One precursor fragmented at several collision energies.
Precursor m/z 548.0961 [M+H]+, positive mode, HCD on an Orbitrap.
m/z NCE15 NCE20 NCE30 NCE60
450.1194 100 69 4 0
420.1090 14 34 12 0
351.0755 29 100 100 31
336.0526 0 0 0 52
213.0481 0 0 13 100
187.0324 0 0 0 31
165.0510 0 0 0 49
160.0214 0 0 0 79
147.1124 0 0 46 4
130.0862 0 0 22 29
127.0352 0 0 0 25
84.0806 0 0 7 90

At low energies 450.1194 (C23H18F2N5OS+) dominates the spectrum; 213.0481 (C12H9N2S+) does so at high energies.
FRAGMENTS: 450.1194 C23H18F2N5OS+, 420.1090 C22H16F2N5S+, 213.0481 C12H9N2S+, 187.0324 C10H7N2S+, 160.0214 C9H6NS+
FORMULA: C23H20F2N5O5PS
CLASS: Phenylpropanes
SMILES: CC(c1nc(-c2ccc(C#N)cc2)cs1)C(Cn1cncn1)(OCOP(=O)(O)O)c1ccc(F)cc1F
NAME: Fosravuconazole
